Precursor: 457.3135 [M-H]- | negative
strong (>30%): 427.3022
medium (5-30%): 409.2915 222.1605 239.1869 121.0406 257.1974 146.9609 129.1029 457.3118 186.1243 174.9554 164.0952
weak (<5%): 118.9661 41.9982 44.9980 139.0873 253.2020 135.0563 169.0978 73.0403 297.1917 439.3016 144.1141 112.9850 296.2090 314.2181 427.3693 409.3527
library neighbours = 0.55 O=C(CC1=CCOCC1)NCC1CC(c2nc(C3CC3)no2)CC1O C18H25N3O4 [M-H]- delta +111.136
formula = C21H42N6O5
fragments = 427.3022 C20H39N6O4-; 409.2915 C20H37N6O3-; 257.1974 C12H25N4O2-; 239.1869 C12H23N4O-; 222.1605 C12H20N3O-; 186.1243 C8H16N3O2-; 129.1029 C6H13N2O-; 121.0406 C6H5N2O-
diagnostic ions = 41.9982 = cyanate
rdbe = 4
smiles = CC(C)CC(N)C(=O)NC(CO)C(=O)NC(CCCCN)C(=O)NC(CC(C)C)C(N)=O
name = LSKL, Inhibitor of Thrombospondin (TSP-1)
instrument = Orbitrap ID-X, MSn scans merged into one pseudo-MS2
collision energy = NCE 20/30/40/60 merged
